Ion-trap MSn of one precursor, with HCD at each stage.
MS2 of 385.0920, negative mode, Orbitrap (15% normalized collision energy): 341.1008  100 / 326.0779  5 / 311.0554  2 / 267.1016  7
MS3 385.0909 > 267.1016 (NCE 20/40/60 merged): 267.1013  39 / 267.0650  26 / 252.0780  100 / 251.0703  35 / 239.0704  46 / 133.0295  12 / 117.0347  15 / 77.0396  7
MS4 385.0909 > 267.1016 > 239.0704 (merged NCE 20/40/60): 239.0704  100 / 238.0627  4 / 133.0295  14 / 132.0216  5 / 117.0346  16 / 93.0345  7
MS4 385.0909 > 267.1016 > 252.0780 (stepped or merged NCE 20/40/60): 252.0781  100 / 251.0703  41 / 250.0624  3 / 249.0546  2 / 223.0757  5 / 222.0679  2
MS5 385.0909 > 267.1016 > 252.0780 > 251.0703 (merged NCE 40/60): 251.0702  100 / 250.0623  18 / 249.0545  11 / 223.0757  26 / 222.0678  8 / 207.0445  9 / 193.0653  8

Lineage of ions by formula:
C20H17O8- -(C3H2O5)-> C17H15O3- -(C2H4)-> C15H11O3-
C20H17O8- -(C3H2O5)-> C17H15O3- -(CH3)-> C16H12O3- -(H)-> C16H11O3-
Question: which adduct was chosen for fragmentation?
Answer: [M-H]-
Question: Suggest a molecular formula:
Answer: C20H18O8
Question: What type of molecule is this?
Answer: Biphenyls and derivatives
Question: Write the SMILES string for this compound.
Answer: COc1c(C2=CC(=O)CC(OC)C(=O)O2)cc(O)c(-c2ccc(O)cc2)c1O
